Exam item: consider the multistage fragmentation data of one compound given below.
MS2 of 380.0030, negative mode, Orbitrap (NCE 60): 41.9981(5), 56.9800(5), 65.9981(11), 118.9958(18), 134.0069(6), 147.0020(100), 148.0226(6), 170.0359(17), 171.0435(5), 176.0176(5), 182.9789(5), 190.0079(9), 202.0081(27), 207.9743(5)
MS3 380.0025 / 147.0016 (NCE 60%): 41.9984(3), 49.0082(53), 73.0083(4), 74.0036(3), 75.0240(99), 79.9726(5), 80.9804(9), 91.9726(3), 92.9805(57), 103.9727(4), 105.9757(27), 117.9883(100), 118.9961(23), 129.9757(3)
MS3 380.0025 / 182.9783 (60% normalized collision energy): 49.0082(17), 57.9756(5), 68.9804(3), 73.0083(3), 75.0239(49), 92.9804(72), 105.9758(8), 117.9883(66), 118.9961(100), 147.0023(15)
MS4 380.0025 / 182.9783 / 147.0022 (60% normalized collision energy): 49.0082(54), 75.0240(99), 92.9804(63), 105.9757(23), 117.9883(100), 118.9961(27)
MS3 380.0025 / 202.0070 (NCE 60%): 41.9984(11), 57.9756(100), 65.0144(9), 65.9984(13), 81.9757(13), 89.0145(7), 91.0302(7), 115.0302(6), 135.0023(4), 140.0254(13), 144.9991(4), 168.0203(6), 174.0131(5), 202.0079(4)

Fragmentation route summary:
C16H12Cl2N3O2S-, minus C9H9Cl2NO2 gives C7H3N2S-
C16H12Cl2N3O2S-, minus C9H8ClNO2 gives C7H4ClN2S-, minus ClH gives C7H3N2S-
1. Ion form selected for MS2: [M-H]-
2. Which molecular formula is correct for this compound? C16H13Cl2N3O2S
3. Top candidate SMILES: O=C(NCC(O)c1cccc(Cl)c1)c1cn[nH]c1-c1ccc(Cl)s1
